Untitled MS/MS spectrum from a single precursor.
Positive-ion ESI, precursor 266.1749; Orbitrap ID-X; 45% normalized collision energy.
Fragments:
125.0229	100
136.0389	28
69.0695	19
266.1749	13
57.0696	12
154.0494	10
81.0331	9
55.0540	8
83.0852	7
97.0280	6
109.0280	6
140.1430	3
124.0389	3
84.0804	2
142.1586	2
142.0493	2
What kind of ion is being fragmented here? [M+H]+. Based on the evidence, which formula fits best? C15H23NO3. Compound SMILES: CC(C)(C)CC1CCCN1Cc1ccoc1C(=O)O.
